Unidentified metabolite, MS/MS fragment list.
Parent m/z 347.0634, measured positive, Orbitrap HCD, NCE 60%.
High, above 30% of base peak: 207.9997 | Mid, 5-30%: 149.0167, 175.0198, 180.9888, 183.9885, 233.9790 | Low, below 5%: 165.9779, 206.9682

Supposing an [M+H]+ ion, M works out to 347.0634 - 1.0073 = 346.0561 Da.
We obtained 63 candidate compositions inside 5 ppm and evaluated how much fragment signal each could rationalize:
C11H11FN4O8 +0.1 ppm, 96%
C9H13F3N4O5S +0.7 ppm, 96%
C15H14N4O2S2 +0.9 ppm, 100%
Since C15H14N4O2S2 explains more fragment intensity than any rival, it was chosen (+0.9 ppm, RDBE 11).
Major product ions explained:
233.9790 C9H4N3OS2+, loss of C6H11NO
207.9997 C8H6N3S2+, loss of C7H9NO2
Fragmentation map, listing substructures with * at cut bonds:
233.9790 *C(=O)Nc1nc2ccc3scnc3c2s1
207.9997 *Nc1nc2ccc3scnc3c2s1
In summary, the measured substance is C=CC1OCCC1NC(=O)Nc1nc2ccc3scnc3c2s1, of composition C15H14N4O2S2.
